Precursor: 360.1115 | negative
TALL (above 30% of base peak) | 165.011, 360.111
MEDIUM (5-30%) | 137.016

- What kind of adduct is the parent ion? [M-H]-
- Formulas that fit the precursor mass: C18H20ClN3O3 (-1.5 ppm), C12H24FNO8S (-5.2 ppm), C15H19F3N3O2P (+5.8 ppm), C10H18F3N5O6 (-5.9 ppm), C12H22ClF2N3O5 (-7.8 ppm); 85 CHNOPSFCl formulas within 10 ppm
- Predicted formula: C18H20ClN3O3
- Formula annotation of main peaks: 165.011 C9H6ClO-, 137.016 C8H6Cl-
- RDBE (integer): 10
- Elucidated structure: COCCn1nc(C)c(NC(=O)c2oc3c(Cl)cccc3c2C)c1C
- Instrument: Bruker timsTOF Pro 2
- Which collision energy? 20 eV
- CCS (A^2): 193.3
